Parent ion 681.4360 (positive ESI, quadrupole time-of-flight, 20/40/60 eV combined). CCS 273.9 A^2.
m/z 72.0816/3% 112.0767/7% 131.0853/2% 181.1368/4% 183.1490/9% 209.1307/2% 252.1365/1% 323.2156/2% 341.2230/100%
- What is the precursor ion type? [2M+H]+
- Provide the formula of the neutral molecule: C21H28N2O2
- Annotated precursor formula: C42H57N4O4+
- Which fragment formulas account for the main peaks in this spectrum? 341.2230 C21H29N2O2+, 183.1490 C10H19N2O+, 112.0767 C6H10NO+, 72.0816 C4H10N+
- Proposed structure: Cc1ccc(C=CCC(=O)N2CCC(C(=O)N3CCCC3)CC2)cc1
